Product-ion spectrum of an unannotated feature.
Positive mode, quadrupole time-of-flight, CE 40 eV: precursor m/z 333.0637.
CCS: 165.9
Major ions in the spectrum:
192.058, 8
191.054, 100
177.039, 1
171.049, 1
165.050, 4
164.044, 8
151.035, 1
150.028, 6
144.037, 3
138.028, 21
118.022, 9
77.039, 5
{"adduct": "[M+H]+", "neutral_mass": "332.0555", "precursor_ion": "C12H12F3N4O2S+", "formula": "C12H11F3N4O2S", "smiles": "O=S(=O)(c1ccccc1)N1CCn2c(nnc2C(F)(F)F)C1"}
